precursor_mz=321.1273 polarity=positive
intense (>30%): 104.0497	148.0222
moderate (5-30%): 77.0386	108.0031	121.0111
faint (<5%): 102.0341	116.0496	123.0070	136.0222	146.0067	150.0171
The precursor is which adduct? [M+H]+
Neutral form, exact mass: 320.1195
Which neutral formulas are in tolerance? C16H20N2O3S (+1.7 ppm), C15H23Cl2FN2 (-6.9 ppm), C18H18F2O3 (-7.4 ppm), C9H20F3N4O3P (-7.8 ppm); 55 CHNOPSFCl formulas within 10 ppm
What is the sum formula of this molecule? C16H20N2O3S
Marker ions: 77.0386 = phenyl
Count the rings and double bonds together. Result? 8
Inferred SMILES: CCC1CN(C(=O)COCc2nc3ccccc3s2)CCO1
Name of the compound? 2-[(1,3-benzothiazol-2-yl)methoxy]-1-(2-ethylmorpholin-4-yl)ethan-1-one
Instrument: Bruker timsTOF Pro 2
CE: 60 eV
CCS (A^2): 175.7
